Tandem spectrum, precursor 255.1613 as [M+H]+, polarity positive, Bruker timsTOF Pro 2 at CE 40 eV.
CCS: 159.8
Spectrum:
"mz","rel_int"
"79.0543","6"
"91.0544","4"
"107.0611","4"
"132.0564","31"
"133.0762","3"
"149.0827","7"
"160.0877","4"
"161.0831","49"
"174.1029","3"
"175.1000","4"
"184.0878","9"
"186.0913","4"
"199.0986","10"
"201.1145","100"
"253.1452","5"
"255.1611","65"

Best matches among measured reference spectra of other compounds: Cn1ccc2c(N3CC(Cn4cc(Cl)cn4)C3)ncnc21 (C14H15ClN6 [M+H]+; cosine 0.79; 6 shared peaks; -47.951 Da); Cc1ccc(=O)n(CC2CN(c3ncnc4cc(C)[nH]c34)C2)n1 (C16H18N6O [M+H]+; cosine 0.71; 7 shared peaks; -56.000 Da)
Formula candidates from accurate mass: C15H18N4 (+3.5 ppm), C7H22N6O2S (+6.0 ppm), C10H24FN2O2P (-7.6 ppm), C12H24F2OS (+9.6 ppm); 11 CHNOPSFCl formulas within 10 ppm
State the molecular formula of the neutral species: C15H18N4
State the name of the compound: 2-{2-methyl-7H-pyrrolo[2,3-d]pyrimidin-4-yl}-2,3,3a,4,7,7a-hexahydro-1H-isoindole
Top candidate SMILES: Cc1nc(N2CC3CC=CCC3C2)c2cc[nH]c2n1
